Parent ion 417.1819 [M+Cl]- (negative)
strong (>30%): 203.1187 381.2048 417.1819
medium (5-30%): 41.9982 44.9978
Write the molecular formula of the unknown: C20H26N6O2
Which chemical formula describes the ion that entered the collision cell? C20H26ClN6O2-
Assign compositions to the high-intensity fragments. 381.2048 C20H25N6O2-; 203.1187 C12H15N2O-; 41.9982 CNO-
Are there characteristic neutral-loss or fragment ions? 41.9982 = cyanate
Functional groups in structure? lactam, urea, benzene ring
Structure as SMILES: C1CC(NC(=O)Nc2cccc(CN3CCCCC3=O)c2)Cn2c(C)nnc21
Instrument: Orbitrap ID-X
Energy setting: NCE 20/30/60 merged
